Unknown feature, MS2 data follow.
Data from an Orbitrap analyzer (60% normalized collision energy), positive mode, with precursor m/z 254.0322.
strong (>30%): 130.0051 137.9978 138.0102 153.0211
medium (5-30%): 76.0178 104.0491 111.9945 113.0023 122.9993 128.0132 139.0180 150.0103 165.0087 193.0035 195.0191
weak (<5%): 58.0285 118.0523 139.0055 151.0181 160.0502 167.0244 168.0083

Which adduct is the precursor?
[M+H]+
Molecular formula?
C10H8ClN3O3
SMILES:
n1(-c2ncccc2Cl)nc(OC)cc1C(=O)O
